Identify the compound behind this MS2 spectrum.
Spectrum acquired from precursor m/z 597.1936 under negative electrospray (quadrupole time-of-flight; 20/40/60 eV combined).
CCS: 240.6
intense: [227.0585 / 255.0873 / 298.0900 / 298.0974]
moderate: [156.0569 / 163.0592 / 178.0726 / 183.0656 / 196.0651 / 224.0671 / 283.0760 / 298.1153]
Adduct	[2M-H]-
Neutral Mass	299.1018
Formula	C14H13N5O3
Groups	phenol, methoxy, benzene ring, pyrimidine
Smiles	COCc1ncc(-c2noc(-c3cccc(O)c3)n2)c(N)n1
